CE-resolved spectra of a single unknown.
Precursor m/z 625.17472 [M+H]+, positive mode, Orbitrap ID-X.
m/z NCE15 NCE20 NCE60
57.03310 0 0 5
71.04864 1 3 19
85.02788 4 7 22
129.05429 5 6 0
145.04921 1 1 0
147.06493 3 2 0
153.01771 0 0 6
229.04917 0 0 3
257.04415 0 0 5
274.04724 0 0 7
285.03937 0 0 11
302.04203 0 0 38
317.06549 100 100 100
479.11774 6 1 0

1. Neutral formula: C28H32O16
2. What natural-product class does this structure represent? Shikimates and Phenylpropanoids > Flavonoids > Flavonols
3. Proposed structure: COc1cc(-c2oc3cc(O)cc(O)c3c(=O)c2OC2OC(COC3OC(C)C(O)C(O)C3O)C(O)C(O)C2O)ccc1O
4. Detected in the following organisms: Calendula officinalis, Ginkgo biloba and others
